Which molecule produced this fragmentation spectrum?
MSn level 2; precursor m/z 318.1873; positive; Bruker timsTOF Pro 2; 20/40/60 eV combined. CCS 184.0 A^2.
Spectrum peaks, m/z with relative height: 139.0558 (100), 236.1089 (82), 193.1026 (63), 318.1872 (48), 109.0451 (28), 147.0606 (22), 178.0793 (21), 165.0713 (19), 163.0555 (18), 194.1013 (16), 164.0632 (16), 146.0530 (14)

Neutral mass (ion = [M+H-H2O]+): 318.1873 + 17.0033 = 335.1906 Da.
There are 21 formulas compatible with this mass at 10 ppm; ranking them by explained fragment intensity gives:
C19H26FNO3 +2.7 ppm, 96%
C13H27FN5O2P +5.8 ppm, 86%
C14H27ClFN5O +5.3 ppm, 78%
C12H23F2N7O2 +7.3 ppm, 65%
C22H25NO2 +6.1 ppm, 55%
Since C19H26FNO3 explains more fragment intensity than any rival, it was chosen (+2.7 ppm, RDBE 7).
Assign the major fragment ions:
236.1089 C13H15FNO2+, loss of C6H10
193.1026 C12H14FO+, loss of C7H11NO
147.0606 C10H8F+, loss of C9H17NO2
139.0558 C8H8FO+, loss of C11H17NO
109.0451 C7H6F+, loss of C12H19NO2; fluorobenzyl
Q: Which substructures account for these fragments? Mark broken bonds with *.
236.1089 *C(=O)N1CCC(c2cccc(OC)c2F)CC1
193.1026 *CCC(CC*)c1cccc(OC)c1F
139.0558 *C(*)c1cccc(OC)c1F
Compound: COc1cccc(C2CCN(C(=O)CC(C)(O)C3CC3)CC2)c1F; Formula: C19H26FNO3
